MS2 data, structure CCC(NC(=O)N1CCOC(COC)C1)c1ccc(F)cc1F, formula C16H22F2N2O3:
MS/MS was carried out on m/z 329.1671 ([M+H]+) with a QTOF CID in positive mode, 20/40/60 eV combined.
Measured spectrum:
peak;m/z;rel. int.
1;74.0604;6
2;100.0762;17
3;127.0363;67
4;132.1025;100
5;155.0675;7
6;158.0819;5
7;175.1088;6
8;297.1418;2
9;329.1683;11
CCS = 171.3
